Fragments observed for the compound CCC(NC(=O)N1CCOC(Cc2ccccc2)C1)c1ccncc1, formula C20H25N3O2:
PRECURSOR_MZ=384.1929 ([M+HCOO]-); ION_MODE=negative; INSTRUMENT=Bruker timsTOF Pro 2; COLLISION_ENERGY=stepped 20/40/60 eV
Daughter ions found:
large (> 30 %): 161.072 / 338.186 | medium (5–30 %): 91.054 / 176.107 | small (≤ 5 %): 84.045
Ion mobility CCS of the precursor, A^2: 208.4
